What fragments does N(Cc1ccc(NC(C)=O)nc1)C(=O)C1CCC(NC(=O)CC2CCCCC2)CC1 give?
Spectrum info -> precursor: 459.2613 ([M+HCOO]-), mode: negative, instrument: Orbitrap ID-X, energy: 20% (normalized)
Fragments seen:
- high [> 30 %]: 413.2561 [C23H33N4O3-], 44.9977
- mid [5–30 %]: 265.1916 [C15H25N2O2-]
